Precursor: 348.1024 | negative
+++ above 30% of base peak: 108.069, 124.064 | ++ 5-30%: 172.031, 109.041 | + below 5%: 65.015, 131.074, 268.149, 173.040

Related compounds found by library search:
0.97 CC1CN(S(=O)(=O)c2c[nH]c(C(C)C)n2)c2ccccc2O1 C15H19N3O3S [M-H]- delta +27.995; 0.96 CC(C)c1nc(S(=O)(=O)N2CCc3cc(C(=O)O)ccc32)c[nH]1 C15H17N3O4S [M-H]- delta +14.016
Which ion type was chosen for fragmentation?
[M-H]-
Formula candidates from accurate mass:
C16H19N3O4S (+0.1 ppm), C12H22ClF2NO6 (-2.0 ppm), C21H16FNO3 (-5.0 ppm), C22H14F3N (+5.3 ppm); 84 CHNOPSFCl formulas within 10 ppm
From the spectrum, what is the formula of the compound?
C16H19N3O4S
State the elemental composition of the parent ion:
C16H18N3O4S-
Determine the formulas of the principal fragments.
172.031 C6H8N2O2S-, 108.069 C6H8N2-
Structure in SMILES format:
c1[nH]c(C(C)C)nc1S(=O)(=O)N1CCCc2cc(C(=O)O)ccc21
MS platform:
Bruker timsTOF Pro 2
Energy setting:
40 eV
Collision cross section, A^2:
179.0
